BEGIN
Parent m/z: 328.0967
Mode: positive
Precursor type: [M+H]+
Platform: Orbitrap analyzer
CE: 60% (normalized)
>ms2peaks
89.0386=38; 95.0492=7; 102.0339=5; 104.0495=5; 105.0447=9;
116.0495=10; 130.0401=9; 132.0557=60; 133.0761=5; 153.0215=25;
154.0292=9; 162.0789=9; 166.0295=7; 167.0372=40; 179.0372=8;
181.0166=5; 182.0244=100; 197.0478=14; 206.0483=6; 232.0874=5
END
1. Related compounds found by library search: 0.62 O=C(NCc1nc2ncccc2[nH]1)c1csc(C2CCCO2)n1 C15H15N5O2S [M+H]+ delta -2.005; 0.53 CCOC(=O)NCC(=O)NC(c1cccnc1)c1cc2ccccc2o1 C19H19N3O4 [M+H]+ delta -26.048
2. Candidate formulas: C16H14ClN5O (+2.2 ppm), C15H14N5O2P (+2.8 ppm), C16H16F3NOS (-3.2 ppm); 36 CHNOPSFCl formulas within 5 ppm
3. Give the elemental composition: C16H14ClN5O
4. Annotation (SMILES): CN(C)c1c(Cl)cccc1NC(=O)c1nnc2ccccc2n1
